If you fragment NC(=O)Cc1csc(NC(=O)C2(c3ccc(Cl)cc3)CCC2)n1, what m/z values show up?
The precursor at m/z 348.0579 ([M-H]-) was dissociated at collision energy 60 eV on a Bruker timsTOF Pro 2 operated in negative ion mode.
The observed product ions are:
150.9957|100.0 [C8H4ClO-], 205.0176|61.0, 233.0491|6.2
Ion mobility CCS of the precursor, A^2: 186.0
